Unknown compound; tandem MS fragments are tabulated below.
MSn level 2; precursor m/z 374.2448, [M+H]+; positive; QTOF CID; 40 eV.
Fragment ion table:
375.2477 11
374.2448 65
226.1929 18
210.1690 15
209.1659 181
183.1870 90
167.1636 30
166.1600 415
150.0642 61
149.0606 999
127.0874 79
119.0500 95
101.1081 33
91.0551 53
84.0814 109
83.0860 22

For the [M+H]+ case the neutral comes to 374.2448 - 1.0073 = 373.2375 Da.
My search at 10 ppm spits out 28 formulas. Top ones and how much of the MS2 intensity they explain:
C14H31N9OS +0.8 ppm, 95%
C21H31N3O3 +2.6 ppm, 95%
C15H32N7O2P +5.4 ppm, 95%
C14H28FN9O2 +6.8 ppm, 95%
Tie-break: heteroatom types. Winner C21H31N3O3 (+2.6 ppm, RDBE 8); runner-up C14H31N9OS needs more element kinds.
Product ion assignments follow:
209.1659 C12H21N2O+, loss of C9H11NO2
166.1600 C11H20N+, loss of C10H12N2O3
149.0606 C9H9O2+, loss of C12H23N3O
119.0500 C8H7O+, loss of C13H25N3O2
84.0814 C5H10N+, loss of C16H22N2O3; tetrahydropyridinium (piperidine type)
It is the C21H31N3O3 compound drawn as N(C(=O)NC1CCN(C2CCCCC2)CC1)C(C)c1ccc2c(c1)OCO2.
